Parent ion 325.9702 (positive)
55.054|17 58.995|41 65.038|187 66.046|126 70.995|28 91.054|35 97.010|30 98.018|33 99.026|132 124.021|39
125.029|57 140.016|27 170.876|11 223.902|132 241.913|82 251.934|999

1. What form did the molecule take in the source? [M+H]+
2. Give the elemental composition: C9H12INO2S
3. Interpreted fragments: 251.934 C6H7INS+, 125.029 C6H7NS+, 124.021 C6H6NS+
4. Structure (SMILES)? c1sc(I)nc1C(C)(C)C(=O)OCC
5. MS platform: Orbitrap ID-X
6. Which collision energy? NCE 60
